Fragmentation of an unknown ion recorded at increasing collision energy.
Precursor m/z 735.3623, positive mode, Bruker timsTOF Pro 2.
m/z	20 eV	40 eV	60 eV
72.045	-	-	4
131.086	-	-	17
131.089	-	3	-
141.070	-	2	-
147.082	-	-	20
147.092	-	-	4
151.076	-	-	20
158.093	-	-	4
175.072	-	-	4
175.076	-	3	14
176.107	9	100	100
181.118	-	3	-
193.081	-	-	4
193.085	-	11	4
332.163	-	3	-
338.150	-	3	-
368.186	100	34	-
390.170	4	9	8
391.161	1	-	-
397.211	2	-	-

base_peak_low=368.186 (C22H26NO4+); base_peak_high=176.107 (C11H14NO+)
By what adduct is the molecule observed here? [2M+H]+
Formula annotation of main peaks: 368.186 C22H26NO4+, 193.085 C11H13O3+, 176.107 C11H14NO+, 175.076 C11H11O2+, 151.076 C9H11O2+, 147.082 C10H11O+, 131.086 C10H11+
Proposed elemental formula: C22H25NO4
Candidate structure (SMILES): COc1cccc(C(C)(CC(=O)O)NC(=O)C2CCCc3ccccc32)c1
